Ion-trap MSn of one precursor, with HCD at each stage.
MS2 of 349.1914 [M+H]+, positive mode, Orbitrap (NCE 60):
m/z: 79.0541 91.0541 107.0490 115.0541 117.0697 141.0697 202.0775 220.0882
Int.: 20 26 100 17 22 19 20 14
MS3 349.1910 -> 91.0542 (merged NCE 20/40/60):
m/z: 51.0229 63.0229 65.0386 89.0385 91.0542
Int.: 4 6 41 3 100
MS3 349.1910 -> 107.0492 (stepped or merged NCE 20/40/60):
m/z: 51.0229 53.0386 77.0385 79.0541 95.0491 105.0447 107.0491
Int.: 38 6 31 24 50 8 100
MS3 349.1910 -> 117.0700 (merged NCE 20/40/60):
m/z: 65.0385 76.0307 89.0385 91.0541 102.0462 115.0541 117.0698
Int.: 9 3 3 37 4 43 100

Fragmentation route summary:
C22H25N2O2+ -(C15H18N2O2)-> C7H7+
C22H25N2O2+ -(C15H18N2O)-> C7H7O+
C22H25N2O2+ -(C13H16N2O2)-> C9H9+
Elemental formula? C22H24N2O2
What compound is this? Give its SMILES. CN(CCC=C1c2ccccc2COc2ccccc21)C1CCNC1=O
